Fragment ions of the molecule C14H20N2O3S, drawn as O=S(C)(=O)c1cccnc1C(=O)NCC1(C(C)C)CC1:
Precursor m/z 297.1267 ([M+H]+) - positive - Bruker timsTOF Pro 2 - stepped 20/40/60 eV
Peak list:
above 30% of base peak: m/z 184.007, 201.033
5-30%: m/z 213.033, 108.045, 98.006, 97.102, 80.050, 128.017, 126.001
below 5%: m/z 156.012, 92.050, 100.022
